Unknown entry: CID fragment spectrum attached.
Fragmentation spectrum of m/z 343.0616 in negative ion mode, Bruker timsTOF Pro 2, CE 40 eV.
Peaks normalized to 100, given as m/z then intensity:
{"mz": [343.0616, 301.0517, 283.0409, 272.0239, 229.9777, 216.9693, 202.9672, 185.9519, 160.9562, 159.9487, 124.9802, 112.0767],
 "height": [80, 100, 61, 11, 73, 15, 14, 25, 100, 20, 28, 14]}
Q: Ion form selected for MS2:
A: [M-H]-
Q: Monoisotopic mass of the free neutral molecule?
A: 344.0694
Q: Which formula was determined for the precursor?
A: C15H17Cl2N2O3-
Q: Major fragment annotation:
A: 301.0517 C13H15Cl2N2O2-, 283.0409 C13H13Cl2N2O-, 229.9777 C9H6Cl2NO2-, 185.9519 C7H2Cl2NO-, 160.9562 C6H3Cl2O-, 159.9487 C6H2Cl2O-, 124.9802 C6H2ClO-, 112.0767 C6H10NO-
Q: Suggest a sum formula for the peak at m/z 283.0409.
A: C13H13Cl2N2O-
Q: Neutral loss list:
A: C2H2O (ketene) to 301.0517
Q: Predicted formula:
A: C15H18Cl2N2O3
Q: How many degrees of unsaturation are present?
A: 7
Q: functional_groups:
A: amide; phenol; benzene ring; piperazine; aryl chloride
Q: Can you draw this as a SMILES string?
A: CC(=O)N1CCN(C(=O)c2cc(Cl)cc(Cl)c2O)C(C)(C)C1
Q: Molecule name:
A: 1-[4-(3,5-dichloro-2-hydroxybenzoyl)-3,3-dimethylpiperazin-1-yl]ethan-1-one
